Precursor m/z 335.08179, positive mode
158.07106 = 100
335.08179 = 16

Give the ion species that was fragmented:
[M+H]+
Monoisotopic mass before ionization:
334.0749
What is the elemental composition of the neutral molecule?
C15H10N8S
Candidate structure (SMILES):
n1ccnc(-c2nn3c(-c4c(C)nc5ccccn45)nnc3s2)c1
MS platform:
Orbitrap ID-X
CE:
45% (normalized)
